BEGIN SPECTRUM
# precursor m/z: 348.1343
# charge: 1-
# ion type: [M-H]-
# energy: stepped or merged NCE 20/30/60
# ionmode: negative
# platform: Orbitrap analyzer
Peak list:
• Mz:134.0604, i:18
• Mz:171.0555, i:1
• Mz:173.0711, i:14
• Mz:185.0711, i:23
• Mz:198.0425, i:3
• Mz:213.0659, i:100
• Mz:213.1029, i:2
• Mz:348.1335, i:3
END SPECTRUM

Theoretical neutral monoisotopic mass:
349.1426
Composition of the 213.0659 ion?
C12H9N2O2-
Which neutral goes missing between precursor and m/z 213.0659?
C8H9NO
Suggest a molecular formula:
C20H19N3O3
SMILES:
c12ccccc1c(OCC(=O)Nc1cccc(C(C)=O)c1)nc(CC)n2
